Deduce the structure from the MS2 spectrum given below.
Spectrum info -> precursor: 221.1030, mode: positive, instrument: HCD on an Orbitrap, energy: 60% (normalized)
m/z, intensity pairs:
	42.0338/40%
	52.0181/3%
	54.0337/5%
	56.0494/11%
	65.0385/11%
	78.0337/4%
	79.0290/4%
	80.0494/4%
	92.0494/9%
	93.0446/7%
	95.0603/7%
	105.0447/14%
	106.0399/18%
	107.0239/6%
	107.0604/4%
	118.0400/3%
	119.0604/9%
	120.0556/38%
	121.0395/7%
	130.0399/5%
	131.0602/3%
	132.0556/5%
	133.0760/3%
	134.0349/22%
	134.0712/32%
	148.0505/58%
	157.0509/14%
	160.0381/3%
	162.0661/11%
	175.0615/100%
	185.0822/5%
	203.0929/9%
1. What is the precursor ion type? [M+H]+
2. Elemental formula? C10H12N4O2
3. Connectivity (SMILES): CCn1cc(-c2nn(C)cc2C(=O)O)cn1
